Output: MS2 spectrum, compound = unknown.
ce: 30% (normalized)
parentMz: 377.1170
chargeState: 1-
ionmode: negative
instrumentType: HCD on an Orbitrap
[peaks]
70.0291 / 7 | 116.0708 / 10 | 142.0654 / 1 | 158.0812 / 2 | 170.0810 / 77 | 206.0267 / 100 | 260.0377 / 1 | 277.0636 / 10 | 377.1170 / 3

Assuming [M-H]-, what neutral mass results? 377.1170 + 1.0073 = 378.1243 Da.
Got 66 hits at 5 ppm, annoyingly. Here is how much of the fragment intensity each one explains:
C12H23N6O4PS +1.0 ppm, 100%
C16H24F2N2O2S2 -1.2 ppm, 100%
C18H22N2O5S -1.8 ppm, 100%
C11H19FN8O4S +2.3 ppm, 100%
C16H16F2N6O3 -2.4 ppm, 100%
Fragments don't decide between C18H22N2O5S and C16H16F2N6O3 here. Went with C18H22N2O5S (-1.8 ppm, RDBE 9).
Can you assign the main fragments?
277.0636 C13H13N2O3S-, loss of C5H8O2
206.0267 C10H8NO2S-, loss of C8H13NO3
170.0810 C8H12NO3-, loss of C10H9NO2S
116.0708 C5H10NO2-, loss of C13H11NO3S
70.0291 C3H4NO-, loss of C15H17NO4S
Here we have 2,2-dimethyl-3-[3-(naphthalene-2-sulfonamido)propanamido]propanoic acid, C18H22N2O5S, whose SMILES is CC(C)(CNC(=O)CCNS(=O)(=O)c1ccc2ccccc2c1)C(=O)O.
